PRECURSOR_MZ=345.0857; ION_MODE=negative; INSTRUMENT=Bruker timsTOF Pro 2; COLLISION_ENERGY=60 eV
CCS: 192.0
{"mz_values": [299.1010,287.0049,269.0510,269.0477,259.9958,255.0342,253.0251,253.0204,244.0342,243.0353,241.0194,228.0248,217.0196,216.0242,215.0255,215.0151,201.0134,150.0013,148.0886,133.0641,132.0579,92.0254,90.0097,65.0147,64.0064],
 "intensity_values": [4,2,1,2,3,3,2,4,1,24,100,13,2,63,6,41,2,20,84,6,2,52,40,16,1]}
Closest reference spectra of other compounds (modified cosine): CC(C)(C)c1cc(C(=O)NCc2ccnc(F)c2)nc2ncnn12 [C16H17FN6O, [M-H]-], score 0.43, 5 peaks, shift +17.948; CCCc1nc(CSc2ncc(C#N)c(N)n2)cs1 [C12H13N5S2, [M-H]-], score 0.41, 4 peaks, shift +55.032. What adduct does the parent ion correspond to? [M-H]-. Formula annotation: C16H18N4OS2. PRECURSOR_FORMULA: C16H17N4OS2-. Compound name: 5-(1-tert-butyl-1H-pyrazol-4-yl)-8,11-dithia-4,6-diazatricyclo[7.4.0.0,2,7]trideca-1(9),2(7),5-trien-3-one. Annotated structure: CC(C)(C)n1cc(-c2nc3sc4c(c3c(=O)[nH]2)CCSC4)cn1.
